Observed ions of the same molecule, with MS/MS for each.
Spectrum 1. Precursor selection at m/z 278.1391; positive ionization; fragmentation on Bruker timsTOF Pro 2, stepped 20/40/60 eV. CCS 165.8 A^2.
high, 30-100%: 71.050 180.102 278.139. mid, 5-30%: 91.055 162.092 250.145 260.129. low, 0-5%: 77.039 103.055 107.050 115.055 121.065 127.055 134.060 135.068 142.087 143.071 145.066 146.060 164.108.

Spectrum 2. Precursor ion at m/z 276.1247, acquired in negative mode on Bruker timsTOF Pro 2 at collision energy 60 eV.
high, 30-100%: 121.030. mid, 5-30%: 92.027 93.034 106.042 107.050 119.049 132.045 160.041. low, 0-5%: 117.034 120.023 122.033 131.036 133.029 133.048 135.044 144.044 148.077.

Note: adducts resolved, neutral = 277.1318 from 278.1391 as [M+H]+; 277.1320 from 276.1247 as [M-H]-.
Determine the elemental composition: C15H19NO4
Fragment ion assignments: from the [M-H]- precursor, 132.045 C8H6NO-, 121.030 C7H5O2-, 119.049 C8H7O-, 107.050 C7H7O-, 93.034 C6H5O-
Give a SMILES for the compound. O=C(C1CCCO1)N1CCOC(c2cccc(O)c2)C1
